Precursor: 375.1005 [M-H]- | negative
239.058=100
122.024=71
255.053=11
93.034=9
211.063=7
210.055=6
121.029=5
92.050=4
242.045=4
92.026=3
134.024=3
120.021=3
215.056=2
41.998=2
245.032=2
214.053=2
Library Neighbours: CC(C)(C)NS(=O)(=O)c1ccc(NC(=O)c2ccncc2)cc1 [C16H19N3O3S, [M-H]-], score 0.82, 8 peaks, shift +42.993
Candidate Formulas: C24H15F3O (+0.7 ppm), C16H19F3N2O3S (+2.5 ppm), C18H20N2O5S (-4.0 ppm); 70 CHNOPSFCl formulas within 5 ppm
Formula: C18H20N2O5S
Precursor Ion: C18H19N2O5S-
Fragments: 239.058 C14H9NO3-, 210.055 C13H8NO2-, 122.024 C6H4NO2-, 121.029 C7H5O2-, 93.034 C6H5O-, 92.050 C6H6N-, 92.026 C6H4O-
Diagnostic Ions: 41.998 = cyanate
Smiles: CCN(CC)S(=O)(=O)c1ccc(NC(=O)c2ccc3c(c2)OCO3)cc1
Instrument: Orbitrap ID-X
Collision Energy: NCE 60
